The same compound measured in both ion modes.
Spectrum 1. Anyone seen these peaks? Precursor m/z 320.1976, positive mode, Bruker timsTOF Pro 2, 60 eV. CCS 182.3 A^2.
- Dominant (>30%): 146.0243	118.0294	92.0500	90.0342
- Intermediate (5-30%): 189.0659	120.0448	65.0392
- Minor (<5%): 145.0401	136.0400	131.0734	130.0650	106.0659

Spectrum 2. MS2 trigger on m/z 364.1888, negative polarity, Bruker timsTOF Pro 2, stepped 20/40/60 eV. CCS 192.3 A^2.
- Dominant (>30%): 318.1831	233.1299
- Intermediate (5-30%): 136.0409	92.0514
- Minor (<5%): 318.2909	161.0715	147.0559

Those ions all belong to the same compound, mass 319.1903 from 320.1976 as [M+H]+, 319.1906 from 364.1888 as [M+HCOO]-.
1. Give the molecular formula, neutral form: C17H25N3O3
2. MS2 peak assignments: from the [M+H]+ precursor, 146.0243 C8H4NO2+; 120.0448 C7H6NO+; 118.0294 C7H4NO+; 92.0500 C6H6N+; 90.0342 C6H4N+
3. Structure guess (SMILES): CC(C)NC(=O)Nc1cccc(C(=O)N2CCOCC2(C)C)c1
4. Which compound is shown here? 1-[3-(3,3-dimethylmorpholine-4-carbonyl)phenyl]-3-(propan-2-yl)urea
